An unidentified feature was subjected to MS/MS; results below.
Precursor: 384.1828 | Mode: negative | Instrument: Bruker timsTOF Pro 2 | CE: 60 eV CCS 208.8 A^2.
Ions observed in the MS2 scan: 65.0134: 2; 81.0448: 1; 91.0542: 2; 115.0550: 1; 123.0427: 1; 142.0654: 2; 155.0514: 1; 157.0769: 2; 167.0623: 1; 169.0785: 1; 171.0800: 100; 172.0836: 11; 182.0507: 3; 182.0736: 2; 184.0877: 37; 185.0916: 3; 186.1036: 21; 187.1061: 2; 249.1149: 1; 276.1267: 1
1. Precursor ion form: [M-H]-
2. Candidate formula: C23H23N5O
3. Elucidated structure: Cc1ccccc1-c1cc(NC(=O)c2cnn(Cc3ccccc3)c2C)n(C)n1
